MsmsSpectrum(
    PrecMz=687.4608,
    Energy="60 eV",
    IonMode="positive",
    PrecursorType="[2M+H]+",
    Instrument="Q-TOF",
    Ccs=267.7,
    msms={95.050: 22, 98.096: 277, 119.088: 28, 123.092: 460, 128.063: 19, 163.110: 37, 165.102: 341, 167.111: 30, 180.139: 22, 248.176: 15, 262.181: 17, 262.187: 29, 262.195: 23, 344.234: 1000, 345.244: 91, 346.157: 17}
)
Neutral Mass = 343.2260
Fragments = 344.234 C20H30N3O2+, 165.102 C9H13N2O+, 163.110 C11H15O+, 123.092 C7H11N2+, 98.096 C6H12N+
Formula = C20H29N3O2
Rdbe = 8
Groups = amide, furan, pyrazole
Smiles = Cc1ccc(C2CCCCCN2C(=O)CCc2c(C)nn(C)c2C)o1
